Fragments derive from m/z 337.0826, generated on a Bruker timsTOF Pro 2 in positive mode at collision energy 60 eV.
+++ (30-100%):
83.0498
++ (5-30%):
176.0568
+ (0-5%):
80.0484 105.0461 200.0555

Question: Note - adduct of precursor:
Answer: [M+H]+
Question: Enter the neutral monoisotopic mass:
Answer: 336.0755
Question: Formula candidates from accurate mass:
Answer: C13H15F3N2O3S (-0.7 ppm), C9H14F5N4O2P (-6.3 ppm), C12H21N2O3PS2 (+6.6 ppm), C9H20O11S (+8.0 ppm), C13H10F2N6O3 (-8.7 ppm); 106 CHNOPSFCl formulas within 10 ppm
Question: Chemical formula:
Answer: C13H15F3N2O3S
Question: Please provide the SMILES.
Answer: CC1CC1C(=O)Nc1cc(C(F)(F)F)ccc1NS(C)(=O)=O
